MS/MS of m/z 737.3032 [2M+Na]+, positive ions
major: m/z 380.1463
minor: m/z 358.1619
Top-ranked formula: C20H23NO5
Which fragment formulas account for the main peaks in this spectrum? 380.1463 C20H23NNaO5+
Instrument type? Bruker timsTOF Pro 2
Energy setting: 20 eV
Collision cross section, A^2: 251.9
